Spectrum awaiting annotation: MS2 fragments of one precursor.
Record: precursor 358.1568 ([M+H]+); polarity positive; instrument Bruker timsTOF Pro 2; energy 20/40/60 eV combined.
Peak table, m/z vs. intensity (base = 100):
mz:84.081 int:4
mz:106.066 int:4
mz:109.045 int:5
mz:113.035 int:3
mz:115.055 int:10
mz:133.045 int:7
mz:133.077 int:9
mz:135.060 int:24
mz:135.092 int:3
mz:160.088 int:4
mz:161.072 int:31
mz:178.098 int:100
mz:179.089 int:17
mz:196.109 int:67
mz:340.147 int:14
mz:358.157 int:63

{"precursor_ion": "C19H21FN3O3+", "neutral_losses": "H2O (water) to 340.147", "formula": "C19H20FN3O3", "groups": "carboxylic acid; amide; benzene ring; piperidine; pyrazole; aryl fluoride", "smiles": "O=C(O)c1cn[nH]c1C1CCCCN1C(=O)CC=Cc1cccc(F)c1"}
